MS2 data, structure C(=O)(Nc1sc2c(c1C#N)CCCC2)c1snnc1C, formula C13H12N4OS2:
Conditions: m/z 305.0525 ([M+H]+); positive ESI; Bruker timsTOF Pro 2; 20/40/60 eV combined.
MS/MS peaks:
<peaks>
#1 mz:70.9951 intensity:10
#2 mz:98.9903 intensity:35
#3 mz:100.0088 intensity:8 id:C3H4N2S+
#4 mz:101.0172 intensity:38 id:C3H5N2S+
#5 mz:116.0498 intensity:18
#6 mz:122.0063 intensity:22 id:C6H4NS+
#7 mz:143.0607 intensity:20
#8 mz:150.0376 intensity:44 id:C8H8NS+
#9 mz:162.9965 intensity:20 id:C7H3N2OS+
#10 mz:177.0487 intensity:53 id:C9H9N2S+
#11 mz:190.0680 intensity:7
#12 mz:205.0437 intensity:100 id:C10H9N2OS+
#13 mz:215.0637 intensity:16
#14 mz:216.0719 intensity:11
#15 mz:217.0425 intensity:9
#16 mz:243.0588 intensity:17
#17 mz:244.0660 intensity:42
#18 mz:249.0514 intensity:13
#19 mz:277.0478 intensity:12
#20 mz:305.0528 intensity:100 id:C13H13N4OS2+
</peaks>
